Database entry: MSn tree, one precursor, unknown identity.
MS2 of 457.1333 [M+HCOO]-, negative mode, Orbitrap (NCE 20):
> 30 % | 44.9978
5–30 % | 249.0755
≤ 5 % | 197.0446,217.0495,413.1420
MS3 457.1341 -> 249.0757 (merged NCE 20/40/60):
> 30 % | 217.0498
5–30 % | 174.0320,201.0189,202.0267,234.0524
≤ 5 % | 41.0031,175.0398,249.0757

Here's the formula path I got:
C20H25O12- -(C7H12O7)-> C13H13O5-
formula: C19H24O10
smiles: COC(=O)CCc1cc2ccoc2c(OC)c1OC1OC(CO)C(O)C(O)C1O
name: Cnidioside B methyl ester
